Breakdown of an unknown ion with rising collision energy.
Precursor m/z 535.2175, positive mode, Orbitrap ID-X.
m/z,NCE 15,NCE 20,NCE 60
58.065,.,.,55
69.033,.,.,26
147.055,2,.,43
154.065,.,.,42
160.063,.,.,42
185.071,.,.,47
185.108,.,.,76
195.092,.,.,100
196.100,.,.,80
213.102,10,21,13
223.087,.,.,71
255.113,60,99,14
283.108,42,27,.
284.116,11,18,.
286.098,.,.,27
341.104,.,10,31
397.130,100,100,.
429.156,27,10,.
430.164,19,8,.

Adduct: [M+H]+
Fragments: 429.156 C24H21N4O4+, 397.130 C23H17N4O3+, 284.116 C16H16N2O3+, 283.108 C16H15N2O3+, 255.113 C15H15N2O2+, 223.087 C14H11N2O+, 213.102 C13H13N2O+, 185.108 C12H13N2+
Formula: C28H30N4O7
Class: Carboxylic acids and derivatives / Amino acids, peptides, and analogues
Smiles: COC(=O)C(CC1(OC(=O)C(C)C)c2ccccc2N2C(=O)C(C)(C)N(O)C21)n1cnc2ccccc2c1=O
